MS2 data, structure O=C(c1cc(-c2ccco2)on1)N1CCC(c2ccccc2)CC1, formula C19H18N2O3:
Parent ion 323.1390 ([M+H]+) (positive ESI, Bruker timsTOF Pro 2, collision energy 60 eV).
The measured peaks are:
145.1022/4 "C11H13+"; 143.0862/4 "C11H11+"; 130.0785/18 "C10H10+"; 129.0705/17 "C10H9+"; 128.0629/13 "C10H8+"; 117.0710/40 "C9H9+"; 115.0551/37 "C9H7+"; 106.0299/7 "C6H4NO+"; 105.0713/21 "C8H9+"; 103.0553/10 "C8H7+"; 95.0138/19; 91.0552/100 "C7H7+"
CCS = 180.2
